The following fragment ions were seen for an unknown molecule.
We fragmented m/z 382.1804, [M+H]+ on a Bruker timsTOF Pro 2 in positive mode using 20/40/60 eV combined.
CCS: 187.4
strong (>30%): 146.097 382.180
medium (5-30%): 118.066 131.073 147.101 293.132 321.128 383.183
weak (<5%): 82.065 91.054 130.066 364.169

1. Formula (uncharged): C18H27N3O4S
2. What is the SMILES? C1(C(=O)NCCO)CCN(S(=O)(=O)c2ccc3c(c2)N(C)CCC3)CC1
